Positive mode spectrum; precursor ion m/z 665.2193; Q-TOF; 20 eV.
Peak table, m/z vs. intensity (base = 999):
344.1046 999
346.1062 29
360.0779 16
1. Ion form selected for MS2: [2M+Na]+
2. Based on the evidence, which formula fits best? C15H19N3O3S
